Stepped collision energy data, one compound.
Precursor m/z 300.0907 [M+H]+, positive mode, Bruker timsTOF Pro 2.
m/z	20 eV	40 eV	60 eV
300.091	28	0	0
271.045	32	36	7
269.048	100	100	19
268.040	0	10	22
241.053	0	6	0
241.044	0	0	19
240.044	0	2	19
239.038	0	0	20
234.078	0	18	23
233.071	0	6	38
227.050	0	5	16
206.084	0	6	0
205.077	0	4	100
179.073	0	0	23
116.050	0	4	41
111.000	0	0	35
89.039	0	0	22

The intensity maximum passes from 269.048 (C15H10ClN2O+) at low energy to 205.077 (C14H9N2+) at high energy.
Which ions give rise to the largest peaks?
269.048 C15H10ClN2O+; 268.040 C15H9ClN2O+; 240.044 C14H9ClN2+; 239.038 C14H8ClN2+; 233.071 C15H9N2O+; 227.050 C14H10ClN+; 205.077 C14H9N2+; 179.073 C13H9N+
From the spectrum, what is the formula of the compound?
C16H14ClN3O
What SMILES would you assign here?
CNC(=O)c1cc(Cl)ccc1NCc1ccccc1C#N
